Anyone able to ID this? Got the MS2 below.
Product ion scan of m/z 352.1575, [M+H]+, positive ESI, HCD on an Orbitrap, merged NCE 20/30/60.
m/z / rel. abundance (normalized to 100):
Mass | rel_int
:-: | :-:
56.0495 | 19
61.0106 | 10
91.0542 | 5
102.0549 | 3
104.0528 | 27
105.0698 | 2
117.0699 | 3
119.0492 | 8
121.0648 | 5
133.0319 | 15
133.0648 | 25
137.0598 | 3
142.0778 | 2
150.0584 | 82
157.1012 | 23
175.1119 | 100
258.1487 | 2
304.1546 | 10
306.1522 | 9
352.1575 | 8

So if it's [M+H]+, the molecule itself is 352.1575 - 1.0073 = 351.1502 Da.
Neutral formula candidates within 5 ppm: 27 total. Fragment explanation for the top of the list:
C18H25NO4S -0.6 ppm, 100%
C12H26N5O3PS +2.4 ppm, 88%
C11H22FN7O3S +3.8 ppm, 98%
Top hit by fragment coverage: C18H25NO4S [-0.6 ppm, RDBE 7]
Identify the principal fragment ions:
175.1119 C12H15O+, loss of C6H11NO3S
157.1012 C12H13+, loss of C6H13NO4S
150.0584 C5H12NO2S+, loss of C13H14O2
133.0648 C9H9O+, loss of C9H17NO3S
133.0319 C5H9O2S+, loss of C13H17NO2
104.0528 C4H10NS+, loss of C14H16O4
56.0495 C3H6N+, loss of C15H20O4S
Explained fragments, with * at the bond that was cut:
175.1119 *Cc1ccc2c(c1)CCC(C)(C)O2
150.0584 *NC(CCSC)C(=O)O
133.0319 *C(CCSC)C(=O)O
104.0528 *NC(*)CCSC
Chemical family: Carboxylic acids and derivatives
The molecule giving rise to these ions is C(CCSC)(NC(=O)Cc1ccc2c(c1)CCC(C)(C)O2)C(=O)O (C18H25NO4S).
